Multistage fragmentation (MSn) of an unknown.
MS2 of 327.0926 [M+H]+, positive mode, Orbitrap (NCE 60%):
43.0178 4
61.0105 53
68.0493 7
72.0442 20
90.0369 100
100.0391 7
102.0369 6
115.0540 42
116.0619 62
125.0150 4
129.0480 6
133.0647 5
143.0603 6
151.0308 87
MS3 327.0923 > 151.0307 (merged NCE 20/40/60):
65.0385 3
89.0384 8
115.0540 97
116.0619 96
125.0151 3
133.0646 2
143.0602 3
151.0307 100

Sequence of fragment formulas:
C15H20ClN2O2S+ -(C6H12N2O2S)-> C9H8Cl+
formula	C15H19ClN2O2S
smiles	CC(=O)NCC(=O)N1CCSC(c2ccccc2Cl)CC1
